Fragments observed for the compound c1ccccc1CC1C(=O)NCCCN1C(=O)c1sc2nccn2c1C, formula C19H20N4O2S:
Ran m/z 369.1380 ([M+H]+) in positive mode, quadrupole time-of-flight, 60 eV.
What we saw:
DOMINANT (30-100%): 93.045; 137.017; 138.025; 152.041; 165.012
INTERMEDIATE (5-30%): 94.053; 101.017; 103.054; 105.070; 111.002; 119.061; 128.050; 139.032; 151.033; 151.087; 158.060; 164.028; 179.028; 222.069; 236.085
